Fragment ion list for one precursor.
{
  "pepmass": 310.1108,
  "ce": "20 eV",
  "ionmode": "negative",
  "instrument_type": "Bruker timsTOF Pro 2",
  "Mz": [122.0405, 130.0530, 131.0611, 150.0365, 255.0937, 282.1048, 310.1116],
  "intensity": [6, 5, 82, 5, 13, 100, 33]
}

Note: [M-H]- assumed; M = 310.1108 + 1.0073 = 311.1181 Da.
Elemental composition C16H14FN5O (-0.5 ppm, RDBE 12), picked from 36 formulas within 10 ppm.
Peak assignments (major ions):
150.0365 C8H5FNO-, loss of C8H8N4
122.0405 C7H5FN-, loss of C9H8N4O
Structure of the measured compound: N-[(3-fluorophenyl)methyl]-3-methyl-4-(1H-1,2,3,4-tetrazol-1-yl)benzamide, C16H14FN5O, Cc1cc(C(=O)NCc2cccc(F)c2)ccc1-n1cnnn1.
